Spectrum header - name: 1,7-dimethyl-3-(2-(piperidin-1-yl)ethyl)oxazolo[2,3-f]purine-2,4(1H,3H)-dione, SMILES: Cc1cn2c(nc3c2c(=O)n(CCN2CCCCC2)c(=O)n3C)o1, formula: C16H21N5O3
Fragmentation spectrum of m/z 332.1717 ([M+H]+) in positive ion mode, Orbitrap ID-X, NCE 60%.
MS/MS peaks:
strong (>30%): 247.0825
medium (5-30%): 150.0656 175.0614 175.0976 176.0817 178.0609 203.0560 205.0714 221.0667
weak (<5%): 105.0444 160.0865 162.0653
